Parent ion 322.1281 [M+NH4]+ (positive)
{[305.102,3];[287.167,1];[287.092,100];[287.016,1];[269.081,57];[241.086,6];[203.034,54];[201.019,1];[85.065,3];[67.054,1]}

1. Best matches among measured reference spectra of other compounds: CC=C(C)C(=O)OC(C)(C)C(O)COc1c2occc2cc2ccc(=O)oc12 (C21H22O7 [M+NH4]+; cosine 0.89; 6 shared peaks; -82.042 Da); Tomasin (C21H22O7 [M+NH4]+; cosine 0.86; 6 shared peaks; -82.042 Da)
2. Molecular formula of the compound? C16H16O6
3. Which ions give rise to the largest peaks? 287.092 C16H15O5+; 269.081 C16H13O4+; 203.034 C11H7O4+
4. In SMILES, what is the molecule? CC(C)(O)C(O)COc1c2occc2cc2ccc(=O)oc12
5. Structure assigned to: Heraclenol
6. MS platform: Orbitrap ID-X
7. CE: NCE 15%
